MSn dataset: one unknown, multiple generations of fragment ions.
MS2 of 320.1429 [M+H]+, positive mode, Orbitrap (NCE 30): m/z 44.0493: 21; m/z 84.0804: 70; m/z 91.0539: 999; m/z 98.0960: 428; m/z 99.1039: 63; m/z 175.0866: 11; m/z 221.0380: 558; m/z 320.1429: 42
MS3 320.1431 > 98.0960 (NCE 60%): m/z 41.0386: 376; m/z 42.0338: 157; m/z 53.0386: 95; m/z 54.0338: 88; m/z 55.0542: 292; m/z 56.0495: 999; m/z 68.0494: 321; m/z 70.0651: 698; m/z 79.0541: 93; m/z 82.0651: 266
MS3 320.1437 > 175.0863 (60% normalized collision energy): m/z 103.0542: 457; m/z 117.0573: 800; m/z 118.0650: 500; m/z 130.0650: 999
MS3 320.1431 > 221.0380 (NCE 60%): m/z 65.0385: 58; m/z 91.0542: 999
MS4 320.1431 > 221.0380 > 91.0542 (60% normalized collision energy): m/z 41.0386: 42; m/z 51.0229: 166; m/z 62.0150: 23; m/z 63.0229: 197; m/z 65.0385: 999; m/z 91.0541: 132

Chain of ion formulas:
C16H22N3O2S+ -(C10H10N2O2S)-> C6H12N+
C16H22N3O2S+ -(C6H13N)-> C10H9N2O2S+ -(C3H2N2O2S)-> C7H7+
Which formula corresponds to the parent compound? C16H21N3O2S. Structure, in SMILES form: CC1CCCN(S(=O)(=O)c2cnn(Cc3ccccc3)c2)C1.
